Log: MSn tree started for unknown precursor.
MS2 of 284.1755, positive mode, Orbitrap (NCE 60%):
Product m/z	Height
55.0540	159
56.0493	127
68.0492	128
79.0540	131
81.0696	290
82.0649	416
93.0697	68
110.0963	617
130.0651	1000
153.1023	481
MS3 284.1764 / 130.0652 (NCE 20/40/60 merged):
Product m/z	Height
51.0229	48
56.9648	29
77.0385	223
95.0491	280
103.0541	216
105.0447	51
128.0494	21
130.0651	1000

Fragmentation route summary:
C17H22N3O+, minus C8H14N2O gives C9H8N+
1. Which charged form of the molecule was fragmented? [M+H]+
2. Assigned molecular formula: C17H21N3O
3. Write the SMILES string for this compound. O=C(Cc1c[nH]c2ccccc12)NC1CN2CCC1CC2
